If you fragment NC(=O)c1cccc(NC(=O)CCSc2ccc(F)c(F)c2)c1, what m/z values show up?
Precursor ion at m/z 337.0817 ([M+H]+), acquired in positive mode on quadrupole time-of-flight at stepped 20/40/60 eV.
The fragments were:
77.039[64](C6H5+)  92.050[54](C6H6N+)  94.065[497](C6H8N+)  101.020[62]  120.044[66](C7H6NO+)  137.071[999](C7H9N2O+)  144.993[216](C6H3F2S+)  146.023[31](C8H4NO2+)  159.007[80](C7H5F2S+)  171.008[26](C8H5F2S+)  173.024[185](C8H7F2S+)  320.058[20](C16H12F2NO2S+)
Ion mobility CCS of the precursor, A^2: 167.7
